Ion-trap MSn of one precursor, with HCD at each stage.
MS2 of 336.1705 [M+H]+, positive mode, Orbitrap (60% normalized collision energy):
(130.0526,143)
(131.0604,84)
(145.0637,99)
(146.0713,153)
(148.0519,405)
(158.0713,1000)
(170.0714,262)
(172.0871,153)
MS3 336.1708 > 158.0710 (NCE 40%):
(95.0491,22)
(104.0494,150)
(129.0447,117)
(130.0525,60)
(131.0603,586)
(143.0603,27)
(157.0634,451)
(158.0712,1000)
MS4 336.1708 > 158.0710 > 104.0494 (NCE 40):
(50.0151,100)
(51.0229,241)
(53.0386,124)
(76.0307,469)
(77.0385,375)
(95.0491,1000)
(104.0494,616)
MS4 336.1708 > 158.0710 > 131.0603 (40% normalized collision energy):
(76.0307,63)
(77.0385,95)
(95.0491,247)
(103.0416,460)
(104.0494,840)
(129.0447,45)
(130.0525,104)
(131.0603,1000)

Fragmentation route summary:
C20H22N3O2+ -(C11H14O2)-> C9H8N3+ -(C2H2N2)-> C7H6N+
C20H22N3O2+ -(C11H14O2)-> C9H8N3+ -(CHN)-> C8H7N2+
Question: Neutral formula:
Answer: C20H21N3O2
Question: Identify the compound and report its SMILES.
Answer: COc1cccc(C2CCN(c3ncnc4ccccc34)C2)c1OC
